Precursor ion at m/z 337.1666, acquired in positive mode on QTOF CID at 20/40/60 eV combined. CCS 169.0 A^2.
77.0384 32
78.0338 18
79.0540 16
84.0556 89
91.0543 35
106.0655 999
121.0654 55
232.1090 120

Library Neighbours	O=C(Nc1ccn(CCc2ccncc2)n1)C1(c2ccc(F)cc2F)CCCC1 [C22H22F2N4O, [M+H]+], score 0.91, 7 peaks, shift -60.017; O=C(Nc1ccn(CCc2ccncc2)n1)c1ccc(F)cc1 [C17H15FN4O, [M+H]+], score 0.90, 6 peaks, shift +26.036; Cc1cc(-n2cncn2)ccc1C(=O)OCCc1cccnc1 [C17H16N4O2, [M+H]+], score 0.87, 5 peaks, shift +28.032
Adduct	[M+H]+
Candidate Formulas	C19H20N4O2 (+2.1 ppm), C17H30Cl2O2 (-8.8 ppm), C17H19F3N4 (+9.3 ppm), C13H24F4O5 (+9.9 ppm); 44 CHNOPSFCl formulas within 10 ppm
Formula	C19H20N4O2
Fragments	232.1090 C12H14N3O2+; 121.0654 C8H9O+; 106.0655 C7H8N+; 91.0543 C7H7+; 84.0556 C3H6N3+
Groups	amide; methoxy; benzene ring; pyridine; pyrazole
Smiles	COc1ccccc1CC(=O)Nc1ccn(CCc2ccncc2)n1
Name	2-(2-methoxyphenyl)-N-{1-[2-(pyridin-4-yl)ethyl]-1H-pyrazol-3-yl}acetamide
